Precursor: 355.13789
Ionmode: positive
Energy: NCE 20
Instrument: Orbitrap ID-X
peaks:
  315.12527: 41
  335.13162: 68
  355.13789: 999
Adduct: [M+H]+
Neutral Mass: 354.1304
Formula: C16H17F3N4O2
Fragments: 335.13162 C16H17F2N4O2+, 315.12527 C16H16FN4O2+
Smiles: C(F)(F)(F)c1cnc(Nc2ccc(OC)c(OC)c2)nc1NC1CC1
